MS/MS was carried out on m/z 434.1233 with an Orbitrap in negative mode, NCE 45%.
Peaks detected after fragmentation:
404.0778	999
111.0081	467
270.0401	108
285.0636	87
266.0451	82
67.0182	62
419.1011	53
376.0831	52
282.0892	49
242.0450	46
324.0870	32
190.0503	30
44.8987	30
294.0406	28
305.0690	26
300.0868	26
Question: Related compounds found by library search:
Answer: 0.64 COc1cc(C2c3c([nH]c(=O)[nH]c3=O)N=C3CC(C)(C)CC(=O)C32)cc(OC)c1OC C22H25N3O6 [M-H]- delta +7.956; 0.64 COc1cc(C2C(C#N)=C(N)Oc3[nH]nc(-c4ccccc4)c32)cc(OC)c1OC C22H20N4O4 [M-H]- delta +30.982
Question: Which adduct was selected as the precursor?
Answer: [M-H]-
Question: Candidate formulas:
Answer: C11H24Cl2FN9O4 (-1.5 ppm), C24H21NO7 (-2.8 ppm), C20H18ClN9O (-3.9 ppm); 101 CHNOPSFCl formulas within 5 ppm
Question: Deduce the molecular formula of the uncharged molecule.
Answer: C24H21NO7
Question: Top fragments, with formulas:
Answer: 404.0778 C22H14NO7-, 266.0451 C15H8NO4-, 67.0182 C4H3O-
Question: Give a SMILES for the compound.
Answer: COc1cc(-c2c(NC(=O)c3ccco3)oc3c(C)cccc3c2=O)cc(OC)c1OC
